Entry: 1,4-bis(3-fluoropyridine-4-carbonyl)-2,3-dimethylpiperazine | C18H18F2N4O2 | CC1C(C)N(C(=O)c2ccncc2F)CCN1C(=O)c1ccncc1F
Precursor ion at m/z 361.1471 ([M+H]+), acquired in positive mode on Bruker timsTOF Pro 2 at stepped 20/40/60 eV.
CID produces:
big peaks, >30%: 98.0404 [C5H5FN+] 124.0199 [C6H3FNO+] 361.1475 [C18H19F2N4O2+]. mid-size peaks, 5-30%: 96.0246 [C5H3FN+] 112.0997 [C6H12N2+] 167.0624. small peaks, <5%: 97.0321 98.0971 [C6H12N+] 119.0607 [C7H7N2+] 166.1231 193.0783 236.1196 [C12H15FN3O+].
